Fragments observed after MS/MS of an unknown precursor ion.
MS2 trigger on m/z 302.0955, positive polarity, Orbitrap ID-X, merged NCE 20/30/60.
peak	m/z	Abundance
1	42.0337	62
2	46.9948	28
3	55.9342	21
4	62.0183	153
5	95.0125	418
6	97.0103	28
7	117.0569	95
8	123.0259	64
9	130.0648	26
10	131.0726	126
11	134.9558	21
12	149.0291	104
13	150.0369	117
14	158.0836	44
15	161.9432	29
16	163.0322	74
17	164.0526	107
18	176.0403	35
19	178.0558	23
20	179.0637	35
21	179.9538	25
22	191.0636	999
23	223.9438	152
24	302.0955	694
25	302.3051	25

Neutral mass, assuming [M+H]+: 302.0955 - 1.0073 = 301.0882 Da.
The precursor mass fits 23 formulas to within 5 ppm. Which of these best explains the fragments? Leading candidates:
C15H15N3O2S -0.9 ppm, 91%
C7H17ClFN7OS -1.9 ppm, 74%
C10H16ClN7S +1.9 ppm, 77%
C8H12FN9OS +4.2 ppm, 76%
C12H16FN3O3S -4.7 ppm, 91%
Equal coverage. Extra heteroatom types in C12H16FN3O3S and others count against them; C15H15N3O2S stands (-0.9 ppm, RDBE 10).
How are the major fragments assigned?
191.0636 C10H11N2S+, loss of C5H5NO2
179.0637 C9H11N2S+, loss of C6H5NO2
176.0403 C9H8N2S+, loss of C6H8NO2
163.0322 C8H7N2S+, loss of C7H9NO2
95.0125 C5H3O2+, loss of C10H13N3S
42.0337 C2H4N+, loss of C13H12N2O2S
Bond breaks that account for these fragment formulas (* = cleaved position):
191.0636 *CCc1ccc(-c2cnn(C)c2)s1
179.0637 *Cc1ccc(-c2cnn(C)c2)s1
176.0403 *Cc1ccc(-c2cnn(C)c2)s1
163.0322 *c1ccc(-c2cnn(C)c2)s1
These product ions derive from c1(C(=O)NCCc2ccc(-c3cnn(C)c3)s2)ccoc1, molecular formula C15H15N3O2S.
